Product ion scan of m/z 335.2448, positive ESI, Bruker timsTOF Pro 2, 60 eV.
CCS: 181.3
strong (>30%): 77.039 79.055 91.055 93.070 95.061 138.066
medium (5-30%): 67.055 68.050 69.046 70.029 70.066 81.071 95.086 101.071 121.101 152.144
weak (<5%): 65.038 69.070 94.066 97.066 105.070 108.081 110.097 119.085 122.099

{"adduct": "[M+H]+", "formula": "C18H30N4O2", "groups": "urea; pyrazole", "smiles": "C1(OCC)CC(N(C)C(=O)NCCn2cccn2)C12CCCCC2", "name": "3-{3-ethoxyspiro[3.5]nonan-1-yl}-3-methyl-1-[2-(1H-pyrazol-1-yl)ethyl]urea"}
